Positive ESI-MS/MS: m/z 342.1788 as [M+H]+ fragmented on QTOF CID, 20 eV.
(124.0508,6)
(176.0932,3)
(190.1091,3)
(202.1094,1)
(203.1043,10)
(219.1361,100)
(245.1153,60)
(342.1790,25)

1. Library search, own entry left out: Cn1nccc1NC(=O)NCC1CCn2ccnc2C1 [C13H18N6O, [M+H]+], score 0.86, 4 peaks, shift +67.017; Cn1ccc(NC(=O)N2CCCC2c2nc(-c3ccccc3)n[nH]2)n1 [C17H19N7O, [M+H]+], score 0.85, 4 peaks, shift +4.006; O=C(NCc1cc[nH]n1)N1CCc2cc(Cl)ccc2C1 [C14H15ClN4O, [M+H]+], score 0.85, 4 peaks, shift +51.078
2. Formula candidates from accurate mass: C15H19N9O (+0.8 ppm), C13H29FN3O2PS (+3.8 ppm), C14H26F3N3OS (-9.8 ppm); 41 CHNOPSFCl formulas within 10 ppm
3. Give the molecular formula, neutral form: C15H19N9O
4. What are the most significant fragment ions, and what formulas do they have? 245.1153 C11H13N6O+; 219.1361 C10H15N6+; 203.1043 C9H11N6+
5. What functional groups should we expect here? urea, piperazine, pyrazole
6. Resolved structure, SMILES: Cc1nc2cncc(N3CCN(C(=O)Nc4cnn(C)c4)CC3)n2n1
